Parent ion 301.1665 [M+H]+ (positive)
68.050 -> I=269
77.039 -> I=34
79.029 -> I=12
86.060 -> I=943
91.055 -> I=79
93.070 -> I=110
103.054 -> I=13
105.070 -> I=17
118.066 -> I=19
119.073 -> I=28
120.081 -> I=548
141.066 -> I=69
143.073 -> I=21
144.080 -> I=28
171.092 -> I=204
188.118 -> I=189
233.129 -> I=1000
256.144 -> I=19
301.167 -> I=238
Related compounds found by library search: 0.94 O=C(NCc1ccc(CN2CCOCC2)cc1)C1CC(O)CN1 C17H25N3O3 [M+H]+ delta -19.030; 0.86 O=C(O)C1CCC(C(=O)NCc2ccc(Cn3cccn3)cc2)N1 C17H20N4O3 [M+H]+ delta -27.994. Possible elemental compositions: C13H21FN4O3 (-1.8 ppm), C16H20N4O2 (+2.0 ppm), C11H26FN2O4P (-7.3 ppm), C10H25ClN4O4 (+9.3 ppm); 25 CHNOPSFCl formulas within 10 ppm. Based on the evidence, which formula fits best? C16H20N4O2. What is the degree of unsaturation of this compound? 9. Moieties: amide; alcohol; secondary amine; benzene ring; pyrrolidine; pyrazole. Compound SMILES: O=C(NCc1ccc(Cn2cccn2)cc1)C1CC(O)CN1. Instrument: Bruker timsTOF Pro 2. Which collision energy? 20/40/60 eV combined. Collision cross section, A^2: 166.3.
